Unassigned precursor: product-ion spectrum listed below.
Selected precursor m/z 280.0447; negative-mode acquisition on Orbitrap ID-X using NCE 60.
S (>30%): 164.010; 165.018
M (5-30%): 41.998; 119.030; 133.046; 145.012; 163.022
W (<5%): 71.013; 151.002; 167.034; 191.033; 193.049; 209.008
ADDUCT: [M-H]-
FORMULA: C13H12FNO3S
SMILES: Cc1c(C(=O)NC(C)C(=O)O)sc2ccc(F)cc12
